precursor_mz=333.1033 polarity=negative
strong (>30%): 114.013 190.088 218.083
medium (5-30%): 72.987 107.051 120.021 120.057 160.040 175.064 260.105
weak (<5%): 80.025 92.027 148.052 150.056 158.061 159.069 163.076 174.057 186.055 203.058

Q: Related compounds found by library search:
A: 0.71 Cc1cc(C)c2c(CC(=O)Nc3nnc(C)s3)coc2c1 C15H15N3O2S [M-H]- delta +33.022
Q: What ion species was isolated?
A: [M-H]-
Q: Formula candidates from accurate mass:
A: C15H18N4O3S (+1.8 ppm), C10H25Cl2N4O2P (+4.1 ppm), C10H16F2N8OS (-9.0 ppm); 79 CHNOPSFCl formulas within 10 ppm
Q: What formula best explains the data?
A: C15H18N4O3S
Q: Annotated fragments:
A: 218.083 C12H12NO3-, 190.088 C11H12NO2-, 114.013 C3H4N3S-
Q: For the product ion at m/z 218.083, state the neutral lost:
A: C3H5N3S
Q: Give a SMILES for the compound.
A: COc1ccc(C(=O)NCCCC(=O)Nc2nnc(C)s2)cc1
Q: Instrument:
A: Bruker timsTOF Pro 2
Q: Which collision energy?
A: 40 eV
Q: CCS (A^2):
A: 178.0
